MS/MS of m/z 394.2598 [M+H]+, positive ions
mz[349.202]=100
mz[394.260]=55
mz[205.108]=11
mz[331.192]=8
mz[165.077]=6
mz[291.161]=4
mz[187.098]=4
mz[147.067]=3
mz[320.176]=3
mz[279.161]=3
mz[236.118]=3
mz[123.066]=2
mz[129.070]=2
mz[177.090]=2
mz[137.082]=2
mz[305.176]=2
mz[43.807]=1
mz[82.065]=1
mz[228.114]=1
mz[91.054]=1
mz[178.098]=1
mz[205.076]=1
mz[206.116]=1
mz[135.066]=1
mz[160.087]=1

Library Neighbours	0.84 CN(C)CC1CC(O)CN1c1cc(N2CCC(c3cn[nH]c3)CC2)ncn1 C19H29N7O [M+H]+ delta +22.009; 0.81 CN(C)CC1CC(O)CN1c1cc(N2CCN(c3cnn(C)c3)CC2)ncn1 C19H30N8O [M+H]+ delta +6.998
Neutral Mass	393.2529
Formula	C23H31N5O
Fragments	349.202 C21H25N4O+; 331.192 C21H23N4+; 320.176 C20H22N3O+; 291.161 C18H19N4+; 205.108 C10H13N4O+; 187.098 C10H11N4+; 165.077 C7H9N4O+; 147.067 C7H7N4+
Smiles	CN(C)CC1CC(O)CN1c1cc(N2CCC(=Cc3ccccc3)CC2)ncn1
Instrument	Orbitrap ID-X, MSn scans merged into one pseudo-MS2
Collision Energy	NCE 20/40/45/60 merged
